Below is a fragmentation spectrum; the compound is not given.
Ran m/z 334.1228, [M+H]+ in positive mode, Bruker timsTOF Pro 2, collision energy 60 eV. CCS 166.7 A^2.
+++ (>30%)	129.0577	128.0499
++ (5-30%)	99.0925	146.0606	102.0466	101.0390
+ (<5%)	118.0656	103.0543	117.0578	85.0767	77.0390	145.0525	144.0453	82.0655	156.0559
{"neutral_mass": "333.1147", "formula": "C16H19N3O3S", "smiles": "CC(=O)N1CCCN(S(=O)(=O)c2cccc3cnccc23)CC1"}
